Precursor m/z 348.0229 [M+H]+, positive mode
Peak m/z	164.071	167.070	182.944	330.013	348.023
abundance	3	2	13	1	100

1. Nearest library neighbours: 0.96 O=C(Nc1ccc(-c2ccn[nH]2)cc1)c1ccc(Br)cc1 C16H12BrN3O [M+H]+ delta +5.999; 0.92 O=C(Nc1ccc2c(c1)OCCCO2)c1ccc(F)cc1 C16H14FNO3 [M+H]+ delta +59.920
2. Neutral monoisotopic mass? 347.0157
3. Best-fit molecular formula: C16H14BrNO3
4. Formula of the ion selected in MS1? C16H15BrNO3+
5. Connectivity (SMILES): Cc1cc(NC(=O)c2ccc(Br)cc2)cc2c1OCCO2
6. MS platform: Orbitrap ID-X
7. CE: NCE 20%
